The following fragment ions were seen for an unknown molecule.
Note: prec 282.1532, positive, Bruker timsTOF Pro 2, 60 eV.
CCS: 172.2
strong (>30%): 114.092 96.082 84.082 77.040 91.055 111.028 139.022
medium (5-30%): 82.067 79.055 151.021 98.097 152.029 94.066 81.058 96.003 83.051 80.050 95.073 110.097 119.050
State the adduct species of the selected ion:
[M+H]+
Write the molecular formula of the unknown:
C15H23NO2S
Compound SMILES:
O(CCN1CCC(CO)CC1)c1ccc(SC)cc1
Name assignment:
(1-{2-[4-(methylsulfanyl)phenoxy]ethyl}piperidin-4-yl)methanol
